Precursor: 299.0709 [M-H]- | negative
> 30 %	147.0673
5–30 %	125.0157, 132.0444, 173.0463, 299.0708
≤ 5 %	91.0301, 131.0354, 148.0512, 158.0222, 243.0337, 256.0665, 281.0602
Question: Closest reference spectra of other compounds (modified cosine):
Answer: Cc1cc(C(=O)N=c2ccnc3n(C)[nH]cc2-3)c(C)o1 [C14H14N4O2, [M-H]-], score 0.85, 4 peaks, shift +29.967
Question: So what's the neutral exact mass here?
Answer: 300.0778
Question: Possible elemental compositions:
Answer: C15H13ClN4O (+1.3 ppm), C14H18Cl2N2O (-4.8 ppm), C13H17FN2OS2 (+5.1 ppm), C16H16N2S2 (+9.0 ppm); 58 CHNOPSFCl formulas within 10 ppm
Question: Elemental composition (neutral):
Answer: C15H13ClN4O
Question: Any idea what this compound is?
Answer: 4-chloro-2-methyl-N-{1-methyl-1H,2H,4H-pyrazolo[3,4-b]pyridin-4-ylidene}benzamide
Question: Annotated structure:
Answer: Cc1cc(Cl)ccc1C(=O)N=c1ccnc2n(C)[nH]cc1-2
Question: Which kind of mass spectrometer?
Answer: Bruker timsTOF Pro 2
Question: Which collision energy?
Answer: 40 eV
Question: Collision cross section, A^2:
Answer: 170.3
